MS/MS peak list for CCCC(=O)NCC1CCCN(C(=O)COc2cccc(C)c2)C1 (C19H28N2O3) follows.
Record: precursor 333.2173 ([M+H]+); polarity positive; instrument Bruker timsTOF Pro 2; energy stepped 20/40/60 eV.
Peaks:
TALL (over 30%) at m/z 91.0544	121.0652	246.1491	263.1759	333.2175.
MEDIUM (5 to 30%) at m/z 82.0654	84.0807	93.0701	96.0811	98.0968	126.0914	218.1543.
Collision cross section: 183.7
